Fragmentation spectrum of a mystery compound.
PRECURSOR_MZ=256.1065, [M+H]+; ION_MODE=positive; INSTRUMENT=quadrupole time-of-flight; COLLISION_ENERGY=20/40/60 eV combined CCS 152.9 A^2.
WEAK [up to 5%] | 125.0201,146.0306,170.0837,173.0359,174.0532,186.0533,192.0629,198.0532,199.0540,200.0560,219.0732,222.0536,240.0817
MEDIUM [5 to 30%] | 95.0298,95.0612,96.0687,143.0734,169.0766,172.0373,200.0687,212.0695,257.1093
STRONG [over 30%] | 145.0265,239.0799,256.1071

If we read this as [M+H]+, the neutral should be 256.1065 - 1.0073 = 255.0992 Da.
Note: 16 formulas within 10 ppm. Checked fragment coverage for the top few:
C7H10FN9O 0.0 ppm, 52%
C7H18FN5S2 +1.8 ppm, 77%
C7H18N3O5P +3.2 ppm, 76%
C12H12F3N3 +3.5 ppm, 83%
C10H9N9 +4.4 ppm, 76%
The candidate C12H12F3N3 wins on explained fragment intensity; error +3.5 ppm, RDBE 7.
Annotated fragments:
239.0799 C12H10F3N2+, loss of ammonia (H3N)
222.0536 C12H7F3N+, loss of H6N2
219.0732 C12H9F2N2+, loss of FH4N
169.0766 C11H9N2+, loss of CH4F3N
145.0265 C7H4F3+, loss of C5H9N3
96.0687 C5H8N2+, loss of C7H5F3N
95.0612 C5H7N2+, loss of C7H6F3N
Each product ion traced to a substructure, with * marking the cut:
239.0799 *c1cnn(-c2ccc(C(F)(F)F)cc2)c1CC
169.0766 *c1ccc(-n2ncc(*)c2CC)cc1
145.0265 *c1ccc(C(F)(F)F)cc1
96.0687 *c1cnn(*)c1CC
Conclusion: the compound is CCc1c(N)cnn1-c1ccc(C(F)(F)F)cc1, formula C12H12F3N3.
